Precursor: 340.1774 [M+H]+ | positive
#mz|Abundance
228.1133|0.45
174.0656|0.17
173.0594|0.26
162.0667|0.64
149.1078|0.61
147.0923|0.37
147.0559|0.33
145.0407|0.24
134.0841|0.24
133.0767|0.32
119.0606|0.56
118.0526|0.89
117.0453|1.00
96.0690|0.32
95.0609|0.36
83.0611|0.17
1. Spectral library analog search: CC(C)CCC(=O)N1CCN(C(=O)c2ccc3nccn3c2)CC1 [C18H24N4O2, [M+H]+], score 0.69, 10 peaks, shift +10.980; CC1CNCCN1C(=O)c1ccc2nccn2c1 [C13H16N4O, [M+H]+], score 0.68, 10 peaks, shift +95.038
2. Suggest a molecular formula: C18H21N5O2
3. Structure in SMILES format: Cn1ccnc1C(NC(=O)c1ccc2nccn2c1)C1CCOCC1
4. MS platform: Bruker timsTOF Pro 2
5. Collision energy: 60 eV
6. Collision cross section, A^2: 191.0
